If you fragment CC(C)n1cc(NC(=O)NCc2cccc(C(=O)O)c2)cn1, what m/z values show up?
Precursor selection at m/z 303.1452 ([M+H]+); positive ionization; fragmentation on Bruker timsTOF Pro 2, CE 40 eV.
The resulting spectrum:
- 84.0561 / 11
- 89.0393 / 10
- 106.0659 / 24
- 110.0357 / 70
- 134.0609 / 28
- 135.0453 / 100
- 160.0400 / 68
- 243.0886 / 69
